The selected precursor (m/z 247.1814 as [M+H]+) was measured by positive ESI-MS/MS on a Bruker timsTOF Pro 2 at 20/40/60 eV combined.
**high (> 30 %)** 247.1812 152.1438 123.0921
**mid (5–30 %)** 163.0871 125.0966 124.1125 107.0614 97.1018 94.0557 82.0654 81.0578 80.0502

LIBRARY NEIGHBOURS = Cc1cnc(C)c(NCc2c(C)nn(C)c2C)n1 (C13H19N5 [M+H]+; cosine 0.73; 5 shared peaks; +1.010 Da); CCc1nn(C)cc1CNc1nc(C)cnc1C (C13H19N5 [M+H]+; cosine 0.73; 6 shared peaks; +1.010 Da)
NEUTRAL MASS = 246.1732
FORMULA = C15H22N2O
SMILES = CCN(C(=O)C1C(C)(C)C1(C)C)c1cccnc1
